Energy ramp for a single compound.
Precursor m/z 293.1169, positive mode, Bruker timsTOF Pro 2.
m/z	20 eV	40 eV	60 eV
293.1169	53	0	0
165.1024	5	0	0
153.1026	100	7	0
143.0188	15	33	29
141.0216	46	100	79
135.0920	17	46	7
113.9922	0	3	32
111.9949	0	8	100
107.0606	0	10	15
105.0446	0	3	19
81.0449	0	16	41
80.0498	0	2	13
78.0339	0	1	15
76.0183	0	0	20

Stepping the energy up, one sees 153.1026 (C8H13N2O+) lose its lead to 111.9949 (C5H3ClN+).
{"adduct": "[M+H]+", "fragments": "153.1026 C8H13N2O+; 141.0216 C6H6ClN2+; 135.0920 C8H11N2+; 111.9949 C5H3ClN+; 107.0606 C6H7N2+; 105.0446 C6H5N2+; 81.0449 C4H5N2+; 80.0498 C5H6N+", "formula": "C14H17ClN4O", "smiles": "Clc1cccnc1NCC1CCCOC1c1ccn[nH]1"}
